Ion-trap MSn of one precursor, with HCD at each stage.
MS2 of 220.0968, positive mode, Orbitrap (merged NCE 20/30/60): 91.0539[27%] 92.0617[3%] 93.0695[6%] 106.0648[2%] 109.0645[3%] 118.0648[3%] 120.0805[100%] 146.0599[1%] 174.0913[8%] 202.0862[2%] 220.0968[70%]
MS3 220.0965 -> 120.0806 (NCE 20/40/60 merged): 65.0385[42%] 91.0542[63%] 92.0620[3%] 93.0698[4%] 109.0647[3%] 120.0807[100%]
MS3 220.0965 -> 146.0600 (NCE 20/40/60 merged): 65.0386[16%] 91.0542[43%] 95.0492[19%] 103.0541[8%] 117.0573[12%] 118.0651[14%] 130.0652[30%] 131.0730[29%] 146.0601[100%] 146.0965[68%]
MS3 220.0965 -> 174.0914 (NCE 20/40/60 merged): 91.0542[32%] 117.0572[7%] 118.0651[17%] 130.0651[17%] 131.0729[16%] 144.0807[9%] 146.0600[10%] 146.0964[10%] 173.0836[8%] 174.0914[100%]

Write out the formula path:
C12H14NO3+ -(C4H4O3)-> C8H10N+
C12H14NO3+ -(C3H6O2)-> C9H8NO+
C12H14NO3+ -(CH2O2)-> C11H12NO+
ADDUCT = [M+H]+
FORMULA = C12H13NO3
SMILES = c1ccc(N2CC(C(=O)O)CC2=O)c(C)c1
